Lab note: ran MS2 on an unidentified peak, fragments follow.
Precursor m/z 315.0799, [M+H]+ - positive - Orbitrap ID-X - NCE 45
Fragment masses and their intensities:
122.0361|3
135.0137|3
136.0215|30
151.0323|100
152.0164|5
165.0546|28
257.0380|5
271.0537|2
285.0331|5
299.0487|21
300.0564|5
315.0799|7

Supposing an [M+H]+ ion, M works out to 315.0799 - 1.0073 = 314.0726 Da.
36 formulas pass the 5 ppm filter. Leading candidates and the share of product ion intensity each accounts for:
C16H14N2O3S +0.4 ppm, 100%
C14H16F2N2S2 +1.0 ppm, 93%
C9H14N8OS2 -1.8 ppm, 85%
Assigning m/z 257.0380 as C13H9N2O2S+ works for C16H14N2O3S; the same peak has no subformula in C14H16F2N2S2.
Formula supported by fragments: C16H14N2O3S, +0.4 ppm, RDBE 11.
The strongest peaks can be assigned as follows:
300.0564 C15H12N2O3S+, loss of a methyl radical (CH3)
299.0487 C15H11N2O3S+, loss of CH4
285.0331 C14H9N2O3S+, loss of C2H6
257.0380 C13H9N2O2S+, loss of C3H6O
165.0546 C9H9O3+, loss of C7H6N2S
151.0323 C7H7N2S+, loss of C9H8O3
136.0215 C7H6NS+, loss of C9H9NO3
135.0137 C7H5NS+, loss of C9H10NO3
Observed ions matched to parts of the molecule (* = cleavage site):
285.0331 *Oc1cccc(C(=O)Nc2ccc3ncsc3c2)c1O*
165.0546 *C(=O)c1cccc(OC)c1OC
151.0323 *Nc1ccc2ncsc2c1
136.0215 *c1ccc2ncsc2c1
Compound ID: N-(1,3-benzothiazol-6-yl)-2,3-dimethoxybenzamide; molecular formula C16H14N2O3S; SMILES COc1cccc(C(=O)Nc2ccc3ncsc3c2)c1OC
